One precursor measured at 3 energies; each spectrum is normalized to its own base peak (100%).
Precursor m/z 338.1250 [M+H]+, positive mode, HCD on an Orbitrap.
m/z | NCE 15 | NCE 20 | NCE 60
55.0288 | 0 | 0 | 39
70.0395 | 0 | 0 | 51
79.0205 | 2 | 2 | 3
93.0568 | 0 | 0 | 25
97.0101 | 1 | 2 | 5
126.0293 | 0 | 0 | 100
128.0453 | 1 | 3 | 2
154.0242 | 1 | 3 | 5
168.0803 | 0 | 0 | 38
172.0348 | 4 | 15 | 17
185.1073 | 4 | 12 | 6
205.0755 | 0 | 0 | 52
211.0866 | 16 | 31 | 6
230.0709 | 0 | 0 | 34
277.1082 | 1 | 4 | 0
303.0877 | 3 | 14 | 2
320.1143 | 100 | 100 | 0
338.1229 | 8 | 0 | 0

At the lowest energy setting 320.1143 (C17H14N5O2+) is the base peak; at the highest, 126.0293 (C4H4N3O2+) is.
Assign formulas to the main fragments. 320.1143 C17H14N5O2+, 303.0877 C17H11N4O2+, 211.0866 C13H11N2O+, 185.1073 C12H13N2+, 168.0803 C12H10N+, 126.0293 C4H4N3O2+, 93.0568 C6H7N+. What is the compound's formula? C17H15N5O3. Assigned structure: Nc1c(C(=O)Nc2ccccc2Nc2ccccc2)[nH]c(=O)[nH]c1=O.
